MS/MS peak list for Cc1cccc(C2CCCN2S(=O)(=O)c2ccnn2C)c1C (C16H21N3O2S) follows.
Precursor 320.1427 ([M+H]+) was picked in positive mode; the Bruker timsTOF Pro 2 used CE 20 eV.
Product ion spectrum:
145.0073 9 <C4H5N2O2S+>;
159.1176 29 <C12H15+>;
174.0340 6;
214.0653 81;
320.1436 100 <C16H22N3O2S+>
